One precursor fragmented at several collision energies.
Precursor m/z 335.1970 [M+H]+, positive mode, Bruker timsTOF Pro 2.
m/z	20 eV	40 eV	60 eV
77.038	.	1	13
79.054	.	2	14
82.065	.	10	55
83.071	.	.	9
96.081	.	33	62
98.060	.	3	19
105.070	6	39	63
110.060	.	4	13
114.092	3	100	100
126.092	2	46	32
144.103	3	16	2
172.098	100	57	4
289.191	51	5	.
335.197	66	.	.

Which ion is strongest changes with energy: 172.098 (C8H14NO3+) at the low end, 114.092 (C6H12NO+) at the high end.
Assigned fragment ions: 289.191 C17H25N2O2+, 172.098 C8H14NO3+, 144.103 C7H14NO2+, 126.092 C7H12NO+, 114.092 C6H12NO+, 110.060 C6H8NO+, 105.070 C8H9+, 98.060 C5H8NO+. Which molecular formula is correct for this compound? C18H26N2O4. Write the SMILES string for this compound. Cc1ccccc1CN(C)C(=O)CN1CCCC1(COC)C(=O)O.
